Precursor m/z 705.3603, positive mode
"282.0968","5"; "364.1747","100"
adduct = [2M+Na]+
formula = C18H23N5O2
rdbe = 10
smiles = Cc1c(NC(=O)c2ccc(C#N)n2C)c(=O)n(C2CCCCC2)n1C
instrument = Bruker timsTOF Pro 2
collision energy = 20/40/60 eV combined
ccs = 269.5
